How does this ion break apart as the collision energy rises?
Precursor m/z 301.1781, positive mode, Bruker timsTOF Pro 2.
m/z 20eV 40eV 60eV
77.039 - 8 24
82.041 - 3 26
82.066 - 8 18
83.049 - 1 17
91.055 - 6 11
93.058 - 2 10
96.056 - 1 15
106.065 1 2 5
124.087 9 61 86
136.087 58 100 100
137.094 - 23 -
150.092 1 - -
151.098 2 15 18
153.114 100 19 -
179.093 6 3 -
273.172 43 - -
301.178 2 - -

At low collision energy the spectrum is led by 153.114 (C7H13N4+); at high energy, 136.087 (C7H10N3+) takes over.
ADDUCT	[M+H]+
FORMULA	C15H20N6O
SMILES	C(=O)(CCC1(CCC#C)N=N1)NCc1nnc2n1CCCC2
